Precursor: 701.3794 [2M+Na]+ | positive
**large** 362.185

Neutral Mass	339.1947
Formula	C20H25N3O2
Instrument	Bruker timsTOF Pro 2
Collision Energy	20 eV
Ccs	254.5
